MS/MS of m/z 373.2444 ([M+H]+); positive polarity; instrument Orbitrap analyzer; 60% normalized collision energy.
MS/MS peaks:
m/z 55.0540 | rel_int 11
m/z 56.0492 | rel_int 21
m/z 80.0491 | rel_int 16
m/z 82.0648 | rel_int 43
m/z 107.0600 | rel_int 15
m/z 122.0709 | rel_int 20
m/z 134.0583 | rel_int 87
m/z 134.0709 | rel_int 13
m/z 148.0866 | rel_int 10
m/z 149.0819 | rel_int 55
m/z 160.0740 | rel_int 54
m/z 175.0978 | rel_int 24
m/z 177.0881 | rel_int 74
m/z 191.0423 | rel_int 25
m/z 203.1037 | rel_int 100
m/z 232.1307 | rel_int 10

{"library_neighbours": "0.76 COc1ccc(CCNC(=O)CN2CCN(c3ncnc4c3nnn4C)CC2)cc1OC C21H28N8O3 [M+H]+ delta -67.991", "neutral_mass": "372.2386", "candidate_formulas": "C15H34F2N4O2S (+0.2 ppm), C18H33FN4OS (+3.3 ppm), C14H33FN4O6 (-3.5 ppm), C18H28N8O (-4.0 ppm); 16 CHNOPSFCl formulas within 5 ppm", "formula": "C18H28N8O", "groups": "amide, tertiary amine, piperazine, pyrimidine", "smiles": "CC1CCC(NC(=O)CN2CCN(c3ncnc4c3nnn4C)CC2)CC1"}
